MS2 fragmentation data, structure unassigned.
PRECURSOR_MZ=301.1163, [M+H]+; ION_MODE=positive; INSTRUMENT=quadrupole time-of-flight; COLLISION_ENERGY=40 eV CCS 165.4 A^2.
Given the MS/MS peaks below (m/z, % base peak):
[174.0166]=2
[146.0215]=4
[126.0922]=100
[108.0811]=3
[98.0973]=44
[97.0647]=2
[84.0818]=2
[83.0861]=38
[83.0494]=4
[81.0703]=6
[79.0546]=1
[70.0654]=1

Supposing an [M+H]+ ion, M works out to 301.1163 - 1.0073 = 300.1090 Da.
Accurate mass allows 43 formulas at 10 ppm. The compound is C14H15F3N2O2 (+1.5 ppm, 7 rings plus double bonds).
Sub-formulas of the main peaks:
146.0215 C6H3F3N+, loss of C8H13NO2
126.0922 C7H12NO+, loss of C7H4F3NO
98.0973 C6H12N+, loss of C8H4F3NO2
83.0861 C6H11+, loss of C8H5F3N2O2
83.0494 C5H7O+, loss of C9H9F3N2O
81.0703 C6H9+, loss of C8H7F3N2O2
Assigned: 2-(azepan-1-yl)-2-oxo-N-(3,4,5-trifluorophenyl)acetamide / C14H15F3N2O2 / O=C(Nc1cc(F)c(F)c(F)c1)C(=O)N1CCCCCC1
